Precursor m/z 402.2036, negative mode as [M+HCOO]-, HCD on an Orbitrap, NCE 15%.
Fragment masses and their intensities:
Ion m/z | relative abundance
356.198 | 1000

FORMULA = C20H27N3O3
NEUTRAL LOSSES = CH2O2 (formic acid from the adduct) to 356.198
SMILES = C1(C2CC2C(=O)N2CCN(C(=O)c3ccc(=O)[nH]c3)CC2)CCCCC1
